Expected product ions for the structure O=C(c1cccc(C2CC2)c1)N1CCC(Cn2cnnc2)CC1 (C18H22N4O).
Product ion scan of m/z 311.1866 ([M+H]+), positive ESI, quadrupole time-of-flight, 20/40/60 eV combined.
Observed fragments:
strong, above 30% of base peak: 115.055 145.065. medium, 5-30%: 91.055 117.070 242.154 311.187.
CCS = 180.7
